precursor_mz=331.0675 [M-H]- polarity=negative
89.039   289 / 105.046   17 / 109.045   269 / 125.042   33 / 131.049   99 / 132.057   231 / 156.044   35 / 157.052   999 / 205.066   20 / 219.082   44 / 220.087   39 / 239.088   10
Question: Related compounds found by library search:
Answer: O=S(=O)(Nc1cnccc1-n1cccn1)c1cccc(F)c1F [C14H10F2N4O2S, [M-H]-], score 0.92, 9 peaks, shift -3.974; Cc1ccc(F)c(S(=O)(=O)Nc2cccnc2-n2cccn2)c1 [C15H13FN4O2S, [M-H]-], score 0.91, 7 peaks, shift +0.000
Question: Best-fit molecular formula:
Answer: C15H13FN4O2S
Question: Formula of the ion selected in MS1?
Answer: C15H12FN4O2S-
Question: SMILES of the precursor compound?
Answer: Cc1ccc(S(=O)(=O)Nc2cnccc2-n2cccn2)c(F)c1
Question: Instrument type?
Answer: Bruker timsTOF Pro 2
Question: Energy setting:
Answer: 60 eV
Question: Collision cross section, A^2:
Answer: 171.0
